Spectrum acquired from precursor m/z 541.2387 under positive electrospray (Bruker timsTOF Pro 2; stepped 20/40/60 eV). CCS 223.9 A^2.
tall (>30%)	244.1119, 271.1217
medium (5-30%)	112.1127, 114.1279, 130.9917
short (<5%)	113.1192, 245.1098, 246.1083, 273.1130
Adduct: [2M+H]+. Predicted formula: C11H18N4O2S. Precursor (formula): C22H37N8O4S2+. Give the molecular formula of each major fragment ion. 271.1217 C11H19N4O2S+, 130.9917 C3H3N2O2S+, 114.1279 C7H16N+, 113.1192 C7H15N+, 112.1127 C7H14N+. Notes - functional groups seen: nitrile, sulfonamide, imidazole. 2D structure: CCCC(C#N)(CCC)NS(=O)(=O)c1c[nH]cn1. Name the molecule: N-(1-cyano-1-propylbutyl)-1H-imidazole-4-sulfonamide.
